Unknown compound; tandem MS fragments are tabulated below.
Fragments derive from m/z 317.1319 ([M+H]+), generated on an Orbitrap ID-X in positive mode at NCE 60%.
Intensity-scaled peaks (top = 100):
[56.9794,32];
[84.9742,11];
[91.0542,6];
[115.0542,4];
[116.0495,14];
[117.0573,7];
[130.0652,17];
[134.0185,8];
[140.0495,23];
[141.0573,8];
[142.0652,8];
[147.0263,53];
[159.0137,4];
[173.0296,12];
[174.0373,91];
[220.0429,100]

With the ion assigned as [M+H]+, the free molecule has mass 317.1319 - 1.0073 = 316.1246.
26 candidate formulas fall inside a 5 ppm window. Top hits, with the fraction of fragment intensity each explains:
C11H19F3N2O5 +0.1 ppm, 65%
C8H22FN6O2PS -0.1 ppm, 92%
C17H20N2O2S +0.2 ppm, 100%
C10H20N8S2 -1.9 ppm, 61%
Fragments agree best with C17H20N2O2S, which has 9 rings plus double bonds and a +0.2 ppm error.
So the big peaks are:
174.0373 C10H8NS+, loss of C7H13NO2
173.0296 C10H7NS+, loss of C7H14NO2
159.0137 C9H5NS+, loss of C8H16NO2
91.0542 C7H7+, loss of C10H14N2O2S
Interpreted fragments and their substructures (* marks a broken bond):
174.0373 *c1csc(-c2ccccc2C)n1
173.0296 *c1csc(-c2ccccc2C)n1
159.0137 *c1csc(-c2ccccc2*)n1
91.0542 *c1ccccc1C
Hence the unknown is Cc1ccccc1-c1nc(C(=O)N2CCOCC(C)C2)cs1, corresponding to C17H20N2O2S.
